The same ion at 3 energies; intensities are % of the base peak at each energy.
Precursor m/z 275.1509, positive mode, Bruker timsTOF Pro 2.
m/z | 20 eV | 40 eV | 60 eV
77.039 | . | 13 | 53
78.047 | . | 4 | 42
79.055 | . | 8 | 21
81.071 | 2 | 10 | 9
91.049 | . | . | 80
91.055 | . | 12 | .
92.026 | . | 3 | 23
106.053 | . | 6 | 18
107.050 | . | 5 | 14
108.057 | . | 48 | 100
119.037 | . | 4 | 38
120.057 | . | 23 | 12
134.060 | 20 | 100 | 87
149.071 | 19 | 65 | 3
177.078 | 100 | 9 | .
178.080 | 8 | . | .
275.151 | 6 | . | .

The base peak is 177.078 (C8H9N4O+) when the collision energy is low and 108.057 (C5H6N3+) when it is high.
1. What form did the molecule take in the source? [M+H]+
2. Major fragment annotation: 177.078 C8H9N4O+, 120.057 C6H6N3+, 119.037 C5H3N4+, 108.057 C5H6N3+, 107.050 C7H7O+, 92.026 C4H2N3+, 91.055 C7H7+, 81.071 C6H9+
3. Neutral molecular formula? C14H18N4O2
4. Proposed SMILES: COc1cccc(-c2nnn(C3CCCCC3O)n2)c1
